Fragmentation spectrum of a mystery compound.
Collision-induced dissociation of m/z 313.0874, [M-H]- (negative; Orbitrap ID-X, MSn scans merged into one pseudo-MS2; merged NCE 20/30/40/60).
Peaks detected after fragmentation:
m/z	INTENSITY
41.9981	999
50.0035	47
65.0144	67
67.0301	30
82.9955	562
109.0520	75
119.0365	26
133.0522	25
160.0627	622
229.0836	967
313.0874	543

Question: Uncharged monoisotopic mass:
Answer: 314.0950
Question: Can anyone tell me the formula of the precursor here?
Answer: C14H13N6OS-
Question: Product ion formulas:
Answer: 229.0836 C10H9N6O-, 160.0627 C7H6N5-, 82.9955 C4H3S-, 65.0144 C3HN2-, 41.9981 CNO-
Question: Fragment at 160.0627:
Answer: C7H6N5-
Question: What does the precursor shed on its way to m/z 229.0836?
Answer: C4H4S
Question: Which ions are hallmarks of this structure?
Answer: 41.9981 = cyanate
Question: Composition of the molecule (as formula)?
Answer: C14H14N6OS
Question: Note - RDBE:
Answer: 11
Question: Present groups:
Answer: amide, thiophene, pyrazole
Question: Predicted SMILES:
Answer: O=C(NCCNc1ccc(-n2cccn2)nn1)c1cccs1
